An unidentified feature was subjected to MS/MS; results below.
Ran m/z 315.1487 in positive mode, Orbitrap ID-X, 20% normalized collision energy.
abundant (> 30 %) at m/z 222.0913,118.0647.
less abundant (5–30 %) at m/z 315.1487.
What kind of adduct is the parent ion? [M+H]+. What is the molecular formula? C21H18N2O. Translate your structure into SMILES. CC1=Nc2ccccc2C(O)(c2ccccc2)N1c1ccccc1.
